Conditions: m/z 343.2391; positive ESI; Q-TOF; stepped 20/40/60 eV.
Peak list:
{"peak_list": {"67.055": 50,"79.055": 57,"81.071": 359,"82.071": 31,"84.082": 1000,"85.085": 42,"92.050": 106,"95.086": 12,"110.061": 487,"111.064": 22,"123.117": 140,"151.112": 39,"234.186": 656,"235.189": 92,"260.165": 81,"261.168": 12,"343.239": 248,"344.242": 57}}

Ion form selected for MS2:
[M+H]+
Determine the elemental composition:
C21H30N2O2
In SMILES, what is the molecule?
Cc1ccnc(OC2CCN(C(=O)C3CCC4(CCC4)CC3)CC2)c1
